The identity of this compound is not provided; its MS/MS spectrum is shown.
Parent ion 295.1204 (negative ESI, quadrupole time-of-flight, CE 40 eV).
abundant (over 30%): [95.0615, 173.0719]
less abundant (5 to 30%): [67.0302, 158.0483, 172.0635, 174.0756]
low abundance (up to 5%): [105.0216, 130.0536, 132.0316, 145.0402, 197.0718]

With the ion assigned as [M-H]-, the free molecule has mass 295.1204 + 1.0073 = 296.1277.
Searched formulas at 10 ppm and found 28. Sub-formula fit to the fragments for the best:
C16H16N4O2 +1.2 ppm, 96%
C13H17FN4O3 -2.7 ppm, 97%
C11H17ClN8 +4.1 ppm, 97%
C9H13FN10O +6.4 ppm, 97%
Equally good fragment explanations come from C16H16N4O2 and C11H17ClN8. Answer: C16H16N4O2, with +1.2 ppm error and RDBE 11.
Assigned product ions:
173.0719 C10H9N2O-, loss of C6H6N2O
172.0635 C10H8N2O-, loss of C6H7N2O
158.0483 C9H6N2O-, loss of C7H9N2O
130.0536 C8H6N2-, loss of C8H9N2O2
95.0615 C5H7N2-, loss of C11H8N2O2
67.0302 C3H3N2-, loss of C13H12N2O2
Here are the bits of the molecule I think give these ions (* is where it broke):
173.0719 *Nc1ccc2nc(C3CC3)oc2c1
172.0635 *Nc1ccc2nc(C3CC3)oc2c1
95.0615 *c1cnn(CC)c1
67.0302 *c1cnn(*)c1
Structure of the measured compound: N-(2-cyclopropyl-1,3-benzoxazol-6-yl)-1-ethyl-1H-pyrazole-4-carboxamide, C16H16N4O2, CCn1cc(C(=O)Nc2ccc3nc(C4CC4)oc3c2)cn1.
